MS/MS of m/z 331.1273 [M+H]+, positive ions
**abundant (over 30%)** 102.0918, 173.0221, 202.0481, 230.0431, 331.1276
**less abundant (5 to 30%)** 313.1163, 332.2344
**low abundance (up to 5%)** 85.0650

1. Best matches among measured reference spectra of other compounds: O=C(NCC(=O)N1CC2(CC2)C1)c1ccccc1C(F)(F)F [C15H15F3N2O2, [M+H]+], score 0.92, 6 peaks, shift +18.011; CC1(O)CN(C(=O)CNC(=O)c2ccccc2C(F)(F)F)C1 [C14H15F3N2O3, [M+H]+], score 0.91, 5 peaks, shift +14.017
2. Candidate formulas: C12H27ClN2O2S2 (-0.7 ppm), C11H19N6O4P (-1.6 ppm), C15H17F3N2O3 (+2.7 ppm), C9H18F3N6O2P (+5.8 ppm), C20H17F3O (-9.5 ppm); 66 CHNOPSFCl formulas within 10 ppm
3. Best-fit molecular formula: C15H17F3N2O3
4. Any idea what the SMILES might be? O=C(CNC(=O)c1ccc(C(F)(F)F)cc1)NCC1CCOC1
5. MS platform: Bruker timsTOF Pro 2
6. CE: 20 eV
7. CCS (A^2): 179.5
